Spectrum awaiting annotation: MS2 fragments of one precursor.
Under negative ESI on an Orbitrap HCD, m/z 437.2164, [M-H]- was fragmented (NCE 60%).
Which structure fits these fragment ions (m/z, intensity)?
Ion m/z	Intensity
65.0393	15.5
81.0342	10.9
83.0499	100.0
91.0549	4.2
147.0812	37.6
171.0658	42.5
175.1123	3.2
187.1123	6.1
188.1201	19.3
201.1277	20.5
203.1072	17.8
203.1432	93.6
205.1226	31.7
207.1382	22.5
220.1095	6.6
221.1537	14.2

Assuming [M-H]-, subtracting the adduct gives 437.2164 + 1.0073 = 438.2237 Da for the neutral.
Filtering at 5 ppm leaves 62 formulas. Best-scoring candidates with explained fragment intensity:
C24H35FO4S -0.8 ppm, 100%
C19H30N6O6 +2.3 ppm, 100%
C23H34O8 -3.9 ppm, 100%
Fragment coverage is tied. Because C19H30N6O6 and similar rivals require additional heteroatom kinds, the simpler C23H34O8 is chosen (-3.9 ppm; RDBE 7).
Product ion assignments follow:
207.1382 C13H19O2-, loss of C10H14O6
205.1226 C13H17O2-, loss of C10H16O6
203.1432 C14H19O-, loss of C9H14O7
201.1277 C14H17O-, loss of C9H16O7
188.1201 C13H16O-, loss of C10H17O7
171.0658 C8H11O4-, loss of C15H22O4
83.0499 C5H7O-, loss of C18H26O7
Record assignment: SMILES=CC(O)C(O)C=CC=CC(=O)OC1C=C(C(=O)O)C(O)(CO)C2(C)CCCC(C)(C)C12; formula=C23H34O8
